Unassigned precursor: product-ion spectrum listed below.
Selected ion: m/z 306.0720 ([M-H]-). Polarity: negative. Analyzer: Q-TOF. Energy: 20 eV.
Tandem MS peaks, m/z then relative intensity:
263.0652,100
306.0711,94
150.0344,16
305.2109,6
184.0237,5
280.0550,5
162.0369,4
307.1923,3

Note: [M-H]- assumed; M = 306.0720 + 1.0073 = 307.0793 Da.
Mass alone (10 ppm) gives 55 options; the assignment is C14H14FN3O2S, error +0.7 ppm, RDBE 9.
Explained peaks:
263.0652 C13H12FN2OS-, loss of isocyanic acid (CHNO)
162.0369 C9H5FNO-, loss of C5H8N2OS
Explained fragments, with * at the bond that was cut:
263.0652 *NC(=O)CN(Cc1cccs1)c1ccc(F)cc1
162.0369 *CN(CC(*)=O)c1ccc(F)cc1
Result: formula C14H14FN3O2S, SMILES NC(=O)NC(=O)CN(Cc1cccs1)c1ccc(F)cc1
